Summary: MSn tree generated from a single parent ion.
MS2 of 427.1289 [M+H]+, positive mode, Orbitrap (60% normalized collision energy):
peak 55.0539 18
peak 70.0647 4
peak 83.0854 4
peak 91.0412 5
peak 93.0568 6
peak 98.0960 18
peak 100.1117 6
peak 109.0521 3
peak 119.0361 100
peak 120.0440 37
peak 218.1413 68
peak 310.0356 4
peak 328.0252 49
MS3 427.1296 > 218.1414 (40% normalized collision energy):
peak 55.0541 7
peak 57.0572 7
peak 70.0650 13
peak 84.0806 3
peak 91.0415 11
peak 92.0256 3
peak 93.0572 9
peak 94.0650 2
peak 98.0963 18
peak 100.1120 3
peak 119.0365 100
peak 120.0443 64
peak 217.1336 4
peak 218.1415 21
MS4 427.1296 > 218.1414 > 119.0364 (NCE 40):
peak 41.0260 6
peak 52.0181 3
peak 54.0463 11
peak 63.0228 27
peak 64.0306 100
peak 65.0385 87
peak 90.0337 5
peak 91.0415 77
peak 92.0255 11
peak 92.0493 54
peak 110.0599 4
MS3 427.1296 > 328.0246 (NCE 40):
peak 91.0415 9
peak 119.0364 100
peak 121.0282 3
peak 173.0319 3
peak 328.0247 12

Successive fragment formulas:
C20H22F3N2O3S+ -(C7H4F3O2S)-> C13H18N2O+ -(C6H13N)-> C7H5NO+
C20H22F3N2O3S+ -(C6H13N)-> C14H9F3NO3S+
Elemental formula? C20H21F3N2O3S. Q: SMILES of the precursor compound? O=C(c1ccc(NS(=O)(=O)c2cccc(C(F)(F)F)c2)cc1)N1CCCCCC1.
